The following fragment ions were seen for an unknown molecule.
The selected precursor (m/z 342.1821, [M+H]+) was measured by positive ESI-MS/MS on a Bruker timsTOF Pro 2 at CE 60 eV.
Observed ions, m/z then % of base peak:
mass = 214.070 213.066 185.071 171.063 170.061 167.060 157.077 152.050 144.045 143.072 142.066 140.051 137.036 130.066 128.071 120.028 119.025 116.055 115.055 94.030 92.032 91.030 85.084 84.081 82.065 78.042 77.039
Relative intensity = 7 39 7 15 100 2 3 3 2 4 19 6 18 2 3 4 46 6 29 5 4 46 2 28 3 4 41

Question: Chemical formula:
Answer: C19H23N3O3
Question: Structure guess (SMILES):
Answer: CCOC1CCN(C(=O)Nc2cccc(Oc3ccccc3)n2)CC1
